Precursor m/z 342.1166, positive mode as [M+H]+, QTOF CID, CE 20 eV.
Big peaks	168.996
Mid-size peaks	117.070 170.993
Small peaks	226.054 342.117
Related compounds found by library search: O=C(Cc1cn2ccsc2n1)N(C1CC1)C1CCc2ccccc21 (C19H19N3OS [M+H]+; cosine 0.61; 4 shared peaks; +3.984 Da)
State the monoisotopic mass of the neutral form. 341.1086
Possible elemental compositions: C17H13F2N5O (+1.5 ppm), C19H19NO3S (+2.2 ppm), C11H20F5NO3S (+2.7 ppm), C10H19N3O10 (+6.7 ppm), C10H18F2N5O4P (+8.4 ppm); 68 CHNOPSFCl formulas within 10 ppm
Which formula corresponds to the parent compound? C19H19NO3S
Which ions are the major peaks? 226.054 C10H12NO3S+, 168.996 C7H5O3S+, 117.070 C9H9+
Assigned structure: C(=O)(c1ccc(C(=O)OC)s1)N(C1CC1)C1Cc2ccccc2C1
Identify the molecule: methyl 5-[cyclopropyl(2,3-dihydro-1H-inden-2-yl)carbamoyl]thiophene-2-carboxylate
